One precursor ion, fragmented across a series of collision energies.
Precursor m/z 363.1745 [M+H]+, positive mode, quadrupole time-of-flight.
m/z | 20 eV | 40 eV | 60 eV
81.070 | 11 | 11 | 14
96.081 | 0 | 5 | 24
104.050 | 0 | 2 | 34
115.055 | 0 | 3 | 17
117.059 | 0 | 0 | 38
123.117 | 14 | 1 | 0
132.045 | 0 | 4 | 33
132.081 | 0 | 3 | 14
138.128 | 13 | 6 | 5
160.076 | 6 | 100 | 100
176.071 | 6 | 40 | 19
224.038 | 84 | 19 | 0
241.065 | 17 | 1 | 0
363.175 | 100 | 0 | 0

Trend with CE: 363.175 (C19H27N2O3S+) dominant early, 160.076 (C10H10NO+) dominant late.
fragments: 224.038 C10H10NO3S+; 160.076 C10H10NO+; 138.128 C9H16N+; 132.081 C9H10N+; 132.045 C8H6NO+; 123.117 C9H15+; 117.059 C8H7N+; 115.055 C9H7+
formula: C19H26N2O3S
smiles: O=C1CCCN1c1ccc(S(=O)(=O)N2CCCC3CCCCC32)cc1
